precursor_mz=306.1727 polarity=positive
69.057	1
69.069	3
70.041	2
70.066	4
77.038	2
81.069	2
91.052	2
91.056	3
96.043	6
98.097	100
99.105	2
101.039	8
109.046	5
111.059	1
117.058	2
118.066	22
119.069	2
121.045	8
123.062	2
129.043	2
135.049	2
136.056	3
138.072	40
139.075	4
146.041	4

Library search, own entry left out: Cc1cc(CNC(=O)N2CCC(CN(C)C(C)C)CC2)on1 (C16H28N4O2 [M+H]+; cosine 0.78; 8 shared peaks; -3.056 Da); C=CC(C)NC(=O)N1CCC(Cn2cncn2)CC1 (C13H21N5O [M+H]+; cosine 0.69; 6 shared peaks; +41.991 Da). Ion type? [M+H]+. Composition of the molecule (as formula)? C15H20FN5O. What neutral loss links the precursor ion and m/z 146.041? C6H16N4O. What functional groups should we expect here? amide; tertiary amine; benzene ring; aryl fluoride. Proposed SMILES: CN(C)C(CNC(=O)CCn1cncn1)c1cccc(F)c1. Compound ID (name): N-[2-(dimethylamino)-2-(3-fluorophenyl)ethyl]-3-(1H-1,2,4-triazol-1-yl)propanamide. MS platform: Bruker timsTOF Pro 2. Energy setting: 60 eV. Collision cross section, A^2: 168.8.
